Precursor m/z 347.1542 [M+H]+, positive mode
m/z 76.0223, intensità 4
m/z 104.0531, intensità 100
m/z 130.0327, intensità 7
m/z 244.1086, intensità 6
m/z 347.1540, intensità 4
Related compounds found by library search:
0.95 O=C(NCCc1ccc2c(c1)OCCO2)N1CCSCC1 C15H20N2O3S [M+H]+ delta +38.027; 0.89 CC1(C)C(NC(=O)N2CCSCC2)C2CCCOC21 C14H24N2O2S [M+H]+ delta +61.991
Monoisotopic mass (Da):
346.1463
Molecular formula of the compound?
C17H22N4O2S
Q: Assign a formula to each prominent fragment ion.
244.1086 C13H14N3O2+; 130.0327 C5H8NOS+; 104.0531 C4H10NS+; 76.0223 C2H6NS+
Best-matching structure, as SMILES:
CCc1noc(-c2ccc(CCNC(=O)N3CCSCC3)cc2)n1
Instrument:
Bruker timsTOF Pro 2
Which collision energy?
20 eV
Collision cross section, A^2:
183.6
